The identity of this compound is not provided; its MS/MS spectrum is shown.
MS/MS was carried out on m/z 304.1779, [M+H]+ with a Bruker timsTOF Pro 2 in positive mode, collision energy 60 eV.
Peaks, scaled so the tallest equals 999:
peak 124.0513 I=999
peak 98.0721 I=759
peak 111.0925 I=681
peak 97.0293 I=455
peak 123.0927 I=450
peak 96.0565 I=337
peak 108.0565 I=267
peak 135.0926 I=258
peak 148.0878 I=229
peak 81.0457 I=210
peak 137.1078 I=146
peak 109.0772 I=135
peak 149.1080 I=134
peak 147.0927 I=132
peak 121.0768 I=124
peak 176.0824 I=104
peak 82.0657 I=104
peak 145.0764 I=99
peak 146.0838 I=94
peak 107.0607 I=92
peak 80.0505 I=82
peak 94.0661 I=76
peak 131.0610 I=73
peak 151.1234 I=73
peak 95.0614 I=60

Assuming [M+H]+, what neutral mass results? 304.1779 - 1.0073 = 303.1706 Da.
Mass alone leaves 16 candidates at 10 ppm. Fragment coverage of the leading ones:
C12H22FN5O3 -0.1 ppm, 90%
C13H26N3O3P -1.8 ppm, 88%
C15H21N5O2 +3.6 ppm, 100%
C10H22ClN9 +6.4 ppm, 81%
C12H25N5O2S -7.5 ppm, 88%
Best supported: C15H21N5O2, mass error +3.6 ppm, RDBE 8.
Proposed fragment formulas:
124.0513 C5H6N3O+, loss of C10H16N2O
123.0927 C7H11N2+, loss of C8H11N3O2
111.0925 C6H11N2+, loss of C9H11N3O2
98.0721 C4H8N3+, loss of C11H14N2O2
97.0293 C5H5O2+, loss of C10H17N5
Thus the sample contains (2S,3S)-N-(3-methyl-1H-pyrazol-5-yl)-2-(1,3,5-trimethyl-1H-pyrazol-4-yl)oxolane-3-carboxamide (C15H21N5O2), drawn as Cc1cc(NC(=O)C2CCOC2c2c(C)nn(C)c2C)[nH]n1.
